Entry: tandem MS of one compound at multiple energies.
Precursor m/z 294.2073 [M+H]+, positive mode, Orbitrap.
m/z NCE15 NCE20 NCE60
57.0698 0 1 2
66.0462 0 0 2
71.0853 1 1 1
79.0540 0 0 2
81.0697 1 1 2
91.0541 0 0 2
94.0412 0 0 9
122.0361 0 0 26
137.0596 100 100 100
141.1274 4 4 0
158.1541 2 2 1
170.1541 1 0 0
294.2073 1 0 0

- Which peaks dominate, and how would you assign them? 137.0596 C8H9O2+; 122.0361 C7H6O2+
- Deduce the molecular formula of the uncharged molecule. C17H27NO3
- What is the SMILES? CCCCCCCCC(=O)NCc1ccc(O)c(OC)c1
- Best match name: Nonivamide
